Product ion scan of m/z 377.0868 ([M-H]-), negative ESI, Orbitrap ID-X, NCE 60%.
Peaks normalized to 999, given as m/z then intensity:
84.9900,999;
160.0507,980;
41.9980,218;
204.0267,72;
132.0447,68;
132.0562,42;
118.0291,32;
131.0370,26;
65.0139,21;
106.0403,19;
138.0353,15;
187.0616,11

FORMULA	C17H13F3N4O3
SMILES	O=C(c1cccc(OC(F)(F)F)c1)N1CCc2nc3cc[nH]n3c(=O)c2C1
